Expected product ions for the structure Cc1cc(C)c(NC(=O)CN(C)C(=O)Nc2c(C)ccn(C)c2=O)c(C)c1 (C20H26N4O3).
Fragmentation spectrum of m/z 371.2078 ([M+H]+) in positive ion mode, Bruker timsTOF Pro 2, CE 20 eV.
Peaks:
s [>30%]: 207.150 [C12H19N2O+]. m [5-30%]: 136.112 [C9H14N+], 165.066 [C8H9N2O2+].
